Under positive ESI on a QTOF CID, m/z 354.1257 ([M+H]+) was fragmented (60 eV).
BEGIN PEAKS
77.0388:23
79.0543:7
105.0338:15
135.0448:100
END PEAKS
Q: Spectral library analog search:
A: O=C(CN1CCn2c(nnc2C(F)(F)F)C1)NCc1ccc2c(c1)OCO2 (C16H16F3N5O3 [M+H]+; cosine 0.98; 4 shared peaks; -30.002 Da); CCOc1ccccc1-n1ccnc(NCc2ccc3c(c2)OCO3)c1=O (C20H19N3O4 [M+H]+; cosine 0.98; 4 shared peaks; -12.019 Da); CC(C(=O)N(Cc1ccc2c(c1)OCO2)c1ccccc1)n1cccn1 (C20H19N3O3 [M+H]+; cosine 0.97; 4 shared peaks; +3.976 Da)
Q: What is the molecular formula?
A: C19H16FN3O3
Q: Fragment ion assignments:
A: 105.0338 C7H5O+, 79.0543 C6H7+, 77.0388 C6H5+
Q: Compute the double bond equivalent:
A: 13
Q: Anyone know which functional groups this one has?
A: benzene ring; aryl fluoride
Q: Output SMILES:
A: Cc1ccc(-n2ccnc(NCc3ccc4c(c3)OCO4)c2=O)cc1F
